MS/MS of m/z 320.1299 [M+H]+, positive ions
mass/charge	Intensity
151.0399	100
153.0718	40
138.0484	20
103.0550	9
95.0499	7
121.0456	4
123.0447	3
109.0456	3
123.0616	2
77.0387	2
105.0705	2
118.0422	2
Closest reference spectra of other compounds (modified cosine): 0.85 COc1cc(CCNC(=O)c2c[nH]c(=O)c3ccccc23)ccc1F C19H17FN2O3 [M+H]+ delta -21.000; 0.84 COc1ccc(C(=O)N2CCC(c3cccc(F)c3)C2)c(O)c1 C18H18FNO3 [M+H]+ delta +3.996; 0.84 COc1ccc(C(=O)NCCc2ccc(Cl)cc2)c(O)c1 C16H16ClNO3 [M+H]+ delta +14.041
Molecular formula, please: C17H18FNO4
Structural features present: amide; phenol; methoxy; benzene ring; aryl fluoride
Candidate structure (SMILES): COc1ccc(C(=O)NCCc2ccc(OC)c(F)c2)c(O)c1
Instrument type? Bruker timsTOF Pro 2
Which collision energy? 40 eV
CCS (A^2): 173.7
